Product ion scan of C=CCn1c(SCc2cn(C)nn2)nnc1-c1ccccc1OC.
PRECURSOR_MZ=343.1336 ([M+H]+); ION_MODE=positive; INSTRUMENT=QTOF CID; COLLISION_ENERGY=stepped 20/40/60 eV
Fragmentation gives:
BIG PEAKS, > 30 % at m/z 248.086 [C12H14N3OS+]	343.134 [C16H19N6OS+].
MID-SIZE PEAKS, 5–30 % at m/z 68.050	132.045	134.060	207.047 [C7H7N6S+]	218.039 [C10H8N3OS+]	232.054 [C11H10N3OS+]	233.062 [C9H9N6S+]	250.083	315.128.
SMALL PEAKS, ≤ 5 % at m/z 206.041.
Ion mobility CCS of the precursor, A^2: 179.0
